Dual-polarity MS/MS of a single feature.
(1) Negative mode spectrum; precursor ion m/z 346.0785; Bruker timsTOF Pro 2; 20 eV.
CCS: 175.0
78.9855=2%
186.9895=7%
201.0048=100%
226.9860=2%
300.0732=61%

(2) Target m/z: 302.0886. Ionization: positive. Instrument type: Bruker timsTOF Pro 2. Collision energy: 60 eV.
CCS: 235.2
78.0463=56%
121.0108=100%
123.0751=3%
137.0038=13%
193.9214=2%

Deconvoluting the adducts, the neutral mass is 301.0803 from 346.0785 as [M+HCOO]-; 301.0813 from 302.0886 as [M+H]+.
Chemical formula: C13H19NO3S2
Propose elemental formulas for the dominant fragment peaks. from the [M+HCOO]- precursor, 300.0732 C13H18NO3S2-; 201.0048 C8H9O2S2-; 186.9895 C7H7O2S2-
Output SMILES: c1cc(S(C)(=O)=O)ccc1SCC(=O)NCC(C)C
Any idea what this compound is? 2-[(4-methanesulfonylphenyl)sulfanyl]-N-(2-methylpropyl)acetamide
